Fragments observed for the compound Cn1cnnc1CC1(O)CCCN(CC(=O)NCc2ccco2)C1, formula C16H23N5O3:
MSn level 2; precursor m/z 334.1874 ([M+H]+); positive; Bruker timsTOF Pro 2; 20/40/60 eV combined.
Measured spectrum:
INTENSE (over 30%): 334.188, 112.076, 233.129, 81.034
MODERATE (5 to 30%): 98.072, 209.140, 237.124, 316.177, 191.129, 153.103
FAINT (up to 5%): 219.113, 148.087, 166.098, 108.081, 96.081, 94.066, 110.097, 162.102, 109.089, 165.103
CCS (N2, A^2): 178.7
